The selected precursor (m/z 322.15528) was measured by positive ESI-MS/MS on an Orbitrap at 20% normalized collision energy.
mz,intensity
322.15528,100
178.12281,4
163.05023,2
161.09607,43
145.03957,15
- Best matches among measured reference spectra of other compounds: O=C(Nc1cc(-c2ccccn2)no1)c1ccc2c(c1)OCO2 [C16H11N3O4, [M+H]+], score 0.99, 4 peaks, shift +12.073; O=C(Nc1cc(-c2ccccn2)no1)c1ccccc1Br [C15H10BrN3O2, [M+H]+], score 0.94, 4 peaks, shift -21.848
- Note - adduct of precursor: [M+H]+
- Provide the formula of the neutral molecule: C19H19N3O2
- Identify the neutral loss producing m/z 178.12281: C8H4N2O
- What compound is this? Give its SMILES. CC(C)(C)c1ccc(C(=O)Nc2cc(-c3ccccn3)no2)cc1
- Known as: 4-TERT-BUTYL-N-[3-(PYRIDIN-2-YL)-1,2-OXAZOL-5-YL]BENZAMIDE
